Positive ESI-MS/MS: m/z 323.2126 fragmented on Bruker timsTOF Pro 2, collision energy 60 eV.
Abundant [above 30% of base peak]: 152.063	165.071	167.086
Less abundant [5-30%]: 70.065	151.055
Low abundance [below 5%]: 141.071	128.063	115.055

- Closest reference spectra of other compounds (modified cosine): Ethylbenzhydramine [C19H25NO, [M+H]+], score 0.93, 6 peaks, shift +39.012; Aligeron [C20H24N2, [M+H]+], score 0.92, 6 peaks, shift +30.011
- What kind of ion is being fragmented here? [M+H]+
- Neutral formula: C21H26N2O
- Can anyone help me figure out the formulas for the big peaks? 167.086 C13H11+, 165.071 C13H9+, 70.065 C4H8N+
- Resolved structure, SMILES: CC(C)N1CCC(NC(=O)C(c2ccccc2)c2ccccc2)C1
